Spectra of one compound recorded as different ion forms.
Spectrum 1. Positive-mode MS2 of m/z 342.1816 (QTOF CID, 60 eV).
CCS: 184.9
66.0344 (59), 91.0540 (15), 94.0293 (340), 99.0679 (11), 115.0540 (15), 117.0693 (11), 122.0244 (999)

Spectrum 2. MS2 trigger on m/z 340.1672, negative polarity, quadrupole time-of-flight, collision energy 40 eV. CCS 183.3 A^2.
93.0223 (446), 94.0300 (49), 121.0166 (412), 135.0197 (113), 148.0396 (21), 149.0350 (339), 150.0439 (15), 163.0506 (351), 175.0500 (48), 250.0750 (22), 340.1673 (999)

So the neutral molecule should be 341.1743 from 342.1816 as [M+H]+; 341.1745 from 340.1672 as [M-H]-.
1. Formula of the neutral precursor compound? C19H23N3O3
2. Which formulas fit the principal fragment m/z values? from the [M+H]+ precursor, 122.0244 C6H4NO2+; 94.0293 C5H4NO+; 66.0344 C4H4N+
3. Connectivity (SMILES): CN(CC1OCCN(C)C1c1ccccc1)C(=O)c1ccc(O)nc1
4. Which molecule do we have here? 6-hydroxy-N-methyl-N-{[(2S,3S)-4-methyl-3-phenylmorpholin-2-yl]methyl}pyridine-3-carboxamide
